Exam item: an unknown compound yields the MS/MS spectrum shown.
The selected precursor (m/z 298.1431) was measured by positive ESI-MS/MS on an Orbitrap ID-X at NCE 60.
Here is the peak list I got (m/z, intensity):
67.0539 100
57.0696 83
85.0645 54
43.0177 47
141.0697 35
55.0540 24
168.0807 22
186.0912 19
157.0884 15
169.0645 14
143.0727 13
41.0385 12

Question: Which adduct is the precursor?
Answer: [M+H-H2O]+
Question: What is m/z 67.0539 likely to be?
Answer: C5H7+
Question: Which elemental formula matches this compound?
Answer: C18H21NO4
Question: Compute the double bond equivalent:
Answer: 9
Question: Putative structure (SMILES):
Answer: c1(-c2ccco2)ccc(C(O)CNC(=O)C2CCOCC2)cc1
